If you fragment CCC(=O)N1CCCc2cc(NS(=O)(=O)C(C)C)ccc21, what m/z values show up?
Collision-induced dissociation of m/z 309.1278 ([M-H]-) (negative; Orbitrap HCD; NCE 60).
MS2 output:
strong (>30%): 173.0712 202.1103 203.1181
medium (5-30%): 130.0655 201.1025
weak (<5%): 72.0449 145.0764 146.0842
